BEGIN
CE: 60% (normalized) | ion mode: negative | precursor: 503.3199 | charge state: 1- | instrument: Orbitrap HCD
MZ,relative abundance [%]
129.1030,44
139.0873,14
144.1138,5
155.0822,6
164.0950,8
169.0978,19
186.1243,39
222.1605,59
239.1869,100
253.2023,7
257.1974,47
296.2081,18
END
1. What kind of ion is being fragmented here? [M+HCOO]-
2. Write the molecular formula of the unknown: C21H42N6O5
3. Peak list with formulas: 257.1974 C12H25N4O2-, 239.1869 C12H23N4O-, 222.1605 C12H20N3O-
4. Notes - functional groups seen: amide; alcohol; primary amine
5. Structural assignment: CC(C)CC(N)C(=O)NC(CO)C(=O)NC(CCCCN)C(=O)NC(CC(C)C)C(N)=O
6. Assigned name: LSKL, Inhibitor of Thrombospondin (TSP-1)
